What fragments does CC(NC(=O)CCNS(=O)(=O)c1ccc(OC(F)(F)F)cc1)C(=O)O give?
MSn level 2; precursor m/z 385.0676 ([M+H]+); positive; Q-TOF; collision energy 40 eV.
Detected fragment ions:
strong (>30%): 224.983
medium (5-30%): 189.028 161.021 254.010
weak (<5%): 226.979 90.055 95.029 177.015
